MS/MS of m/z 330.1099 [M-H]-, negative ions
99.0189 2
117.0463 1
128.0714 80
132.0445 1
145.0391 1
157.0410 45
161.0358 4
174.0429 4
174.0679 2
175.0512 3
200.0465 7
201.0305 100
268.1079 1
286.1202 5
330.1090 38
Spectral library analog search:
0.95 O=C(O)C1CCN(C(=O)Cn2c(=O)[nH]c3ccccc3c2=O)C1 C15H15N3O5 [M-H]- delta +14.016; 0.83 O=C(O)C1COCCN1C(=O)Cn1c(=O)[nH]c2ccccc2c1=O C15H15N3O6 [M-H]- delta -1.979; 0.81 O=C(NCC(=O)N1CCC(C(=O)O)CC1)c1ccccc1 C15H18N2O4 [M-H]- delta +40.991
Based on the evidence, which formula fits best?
C16H17N3O5
Label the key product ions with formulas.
286.1202 C15H16N3O3-, 201.0305 C10H5N2O3-, 200.0465 C10H6N3O2-, 157.0410 C9H5N2O-, 128.0714 C6H10NO2-
Best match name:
1-[2-(2,4-dioxo-1,2,3,4-tetrahydroquinazolin-3-yl)acetyl]-3-methylpyrrolidine-3-carboxylic acid
Which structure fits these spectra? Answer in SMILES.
CC1(C(=O)O)CCN(C(=O)Cn2c(=O)[nH]c3ccccc3c2=O)C1
Instrument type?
Bruker timsTOF Pro 2
Collision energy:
20/40/60 eV combined
CCS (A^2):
177.6
